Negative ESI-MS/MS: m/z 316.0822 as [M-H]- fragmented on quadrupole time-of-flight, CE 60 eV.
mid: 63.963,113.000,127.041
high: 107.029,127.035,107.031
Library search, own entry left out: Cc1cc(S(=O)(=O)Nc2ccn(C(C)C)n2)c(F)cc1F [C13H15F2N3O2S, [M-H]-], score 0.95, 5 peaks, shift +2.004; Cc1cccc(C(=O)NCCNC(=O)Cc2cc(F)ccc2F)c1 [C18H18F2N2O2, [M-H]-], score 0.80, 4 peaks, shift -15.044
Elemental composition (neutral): C14H17F2NO3S
Annotated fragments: 127.035 C7H5F2-, 107.029 C7H4F-, 63.963 O2S-
Functional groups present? amide; sulfone; benzene ring; aryl fluoride
SMILES: CC1(C)CN(C(=O)Cc2cc(F)ccc2F)CCS1(=O)=O
Identify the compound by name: 4-[2-(2,5-difluorophenyl)acetyl]-2,2-dimethyl-1lambda6-thiomorpholine-1,1-dione
